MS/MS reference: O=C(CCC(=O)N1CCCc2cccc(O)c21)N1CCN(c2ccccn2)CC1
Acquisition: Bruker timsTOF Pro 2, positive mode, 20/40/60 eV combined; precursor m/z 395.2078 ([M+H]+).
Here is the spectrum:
78.0346 (0.05) "C5H4N+"
98.0609 (0.02) "C5H8NO+"
121.0766 (0.07) "C7H9N2+"
126.0555 (0.07) "C6H8NO2+"
132.0687 (0.03) "C8H8N2+"
147.0924 (0.62) "C9H11N2+"
148.0893 (0.10) "C8H10N3+"
150.0919 (0.03) "C9H12NO+"
164.1189 (0.02) "C9H14N3+"
218.1292 (0.05) "C12H16N3O+"
232.0975 (0.11) "C13H14NO3+"
246.1247 (1.00) "C13H16N3O2+"
